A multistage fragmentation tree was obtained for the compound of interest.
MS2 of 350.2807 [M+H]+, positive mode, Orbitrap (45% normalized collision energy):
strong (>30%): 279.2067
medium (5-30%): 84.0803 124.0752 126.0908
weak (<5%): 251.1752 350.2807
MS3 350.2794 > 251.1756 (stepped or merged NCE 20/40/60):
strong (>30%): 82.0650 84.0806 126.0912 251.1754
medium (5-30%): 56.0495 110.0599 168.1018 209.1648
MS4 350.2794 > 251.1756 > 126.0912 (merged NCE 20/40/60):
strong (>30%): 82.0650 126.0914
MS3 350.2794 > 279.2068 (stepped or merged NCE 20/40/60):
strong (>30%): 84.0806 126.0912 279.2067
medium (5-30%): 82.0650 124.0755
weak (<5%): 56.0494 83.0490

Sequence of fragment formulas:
C20H36N3O2+ -(C6H13N)-> C14H23N2O2+ -(C7H11NO)-> C7H12NO+
C20H36N3O2+ -(C4H9N)-> C16H27N2O2+
Q: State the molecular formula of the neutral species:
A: C20H35N3O2
Q: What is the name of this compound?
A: 2-(1-ACETYLPIPERIDIN-4-YL)-1-{2-[2-(PYRROLIDIN-1-YL)ETHYL]PIPERIDIN-1-YL}ETHAN-1-ONE
Q: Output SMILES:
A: CC(=O)N1CCC(CC(=O)N2CCCCC2CCN2CCCC2)CC1
